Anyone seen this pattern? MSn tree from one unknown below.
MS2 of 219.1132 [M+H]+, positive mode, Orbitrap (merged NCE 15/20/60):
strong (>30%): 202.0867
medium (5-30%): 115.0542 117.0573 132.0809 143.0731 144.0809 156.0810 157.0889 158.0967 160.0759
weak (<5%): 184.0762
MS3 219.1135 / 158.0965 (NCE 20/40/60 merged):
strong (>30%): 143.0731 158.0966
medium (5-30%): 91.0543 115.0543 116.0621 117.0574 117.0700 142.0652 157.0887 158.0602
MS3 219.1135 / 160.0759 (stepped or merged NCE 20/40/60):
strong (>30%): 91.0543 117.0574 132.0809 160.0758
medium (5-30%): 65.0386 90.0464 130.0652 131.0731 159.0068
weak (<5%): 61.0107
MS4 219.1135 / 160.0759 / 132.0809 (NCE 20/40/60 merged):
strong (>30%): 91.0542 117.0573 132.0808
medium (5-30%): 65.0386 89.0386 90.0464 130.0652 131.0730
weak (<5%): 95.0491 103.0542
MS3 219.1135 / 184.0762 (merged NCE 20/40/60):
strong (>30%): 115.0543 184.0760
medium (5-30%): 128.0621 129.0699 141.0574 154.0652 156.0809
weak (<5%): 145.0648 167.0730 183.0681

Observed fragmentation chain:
C12H15N2O2+, minus CH3NO2 gives C11H12N+
C12H15N2O2+, minus C2H5NO gives C10H10NO+, minus CO gives C9H10N+
C12H15N2O2+, minus H5NO gives C12H10NO+
Best-fit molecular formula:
C12H14N2O2
Ontology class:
Indolyl carboxylic acids and derivatives
Suggested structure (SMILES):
Cn1cc(CC(N)C(=O)O)c2ccccc21
What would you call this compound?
1-Methyl-L-tryptophan
Anyone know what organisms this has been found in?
Aspergillus fumigatus
